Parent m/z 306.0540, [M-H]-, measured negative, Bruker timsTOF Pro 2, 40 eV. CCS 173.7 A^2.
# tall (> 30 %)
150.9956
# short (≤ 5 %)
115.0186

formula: C15H14ClNO4
groups: carboxylic acid, amide, benzene ring, piperidine, furan, aryl chloride
smiles: O=C(O)C1CCCN(C(=O)c2cc3cc(Cl)ccc3o2)C1
